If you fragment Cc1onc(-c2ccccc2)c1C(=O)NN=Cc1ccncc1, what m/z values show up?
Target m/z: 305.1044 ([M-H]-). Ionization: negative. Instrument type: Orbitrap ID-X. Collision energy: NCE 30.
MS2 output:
41.9980 = 13 "CNO-"
83.0132 = 26
120.0560 = 14 "C6H6N3-"
158.0601 = 43 "C10H8NO-"
199.0504 = 9 "C11H7N2O2-"
200.0580 = 100 "C11H8N2O2-"
201.0659 = 33 "C11H9N2O2-"
305.1033 = 58 "C17H13N4O2-"
